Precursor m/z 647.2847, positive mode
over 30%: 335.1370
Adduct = [2M+Na]+
Neutral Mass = 312.1474
Formula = C18H20N2O3
Rdbe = 10
Instrument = Bruker timsTOF Pro 2
Collision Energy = 20 eV
Ccs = 244.0
